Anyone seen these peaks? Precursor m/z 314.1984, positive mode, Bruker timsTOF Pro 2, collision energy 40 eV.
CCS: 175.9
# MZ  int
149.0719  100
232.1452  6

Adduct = [M+H]+
Candidate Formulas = C17H23N5O (+2.8 ppm), C9H27N7O3S (+4.8 ppm), C12H23F4N5 (+6.9 ppm); 16 CHNOPSFCl formulas within 10 ppm
Formula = C17H23N5O
Smiles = Cc1cnn(C2CCCN(C(=O)c3cn4c(n3)CCCC4)C2)c1
